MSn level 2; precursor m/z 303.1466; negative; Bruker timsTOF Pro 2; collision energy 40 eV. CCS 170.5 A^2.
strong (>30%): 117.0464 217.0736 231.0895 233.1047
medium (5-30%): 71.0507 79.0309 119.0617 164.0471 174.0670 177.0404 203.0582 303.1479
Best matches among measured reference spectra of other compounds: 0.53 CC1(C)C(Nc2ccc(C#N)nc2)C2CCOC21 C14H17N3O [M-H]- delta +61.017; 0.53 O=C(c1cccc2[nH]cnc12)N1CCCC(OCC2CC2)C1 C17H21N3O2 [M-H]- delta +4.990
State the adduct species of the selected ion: [M-H]-
Neutral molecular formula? C15H20N4O3
Main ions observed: 233.1047 C11H13N4O2-; 231.0895 C11H11N4O2-; 217.0736 C10H9N4O2-
From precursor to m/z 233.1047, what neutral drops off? C4H6O
Best-matching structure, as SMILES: Cn1c(NC2C3CCOC3C2(C)C)c(C#N)c(=O)n(C)c1=O
